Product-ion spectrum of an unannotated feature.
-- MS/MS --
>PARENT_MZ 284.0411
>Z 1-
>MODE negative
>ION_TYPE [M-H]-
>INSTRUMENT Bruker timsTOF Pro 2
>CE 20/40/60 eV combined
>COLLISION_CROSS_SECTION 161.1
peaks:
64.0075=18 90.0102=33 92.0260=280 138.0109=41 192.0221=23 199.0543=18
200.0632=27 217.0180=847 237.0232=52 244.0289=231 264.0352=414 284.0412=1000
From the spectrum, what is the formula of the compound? C12H10ClF2N3O
Molecular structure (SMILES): Cc1ccc(C(=O)Nc2cnn(C(F)F)c2)cc1Cl
